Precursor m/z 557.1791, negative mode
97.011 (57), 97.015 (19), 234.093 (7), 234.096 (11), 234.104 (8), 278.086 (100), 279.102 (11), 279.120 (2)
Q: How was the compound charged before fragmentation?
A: [2M-H]-
Q: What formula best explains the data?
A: C14H17NO3S
Q: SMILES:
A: Cc1cscc1C(=O)N1CC2CCC1C(C(=O)O)C2
Q: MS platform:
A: Bruker timsTOF Pro 2
Q: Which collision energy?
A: 60 eV
Q: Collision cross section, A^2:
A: 225.2
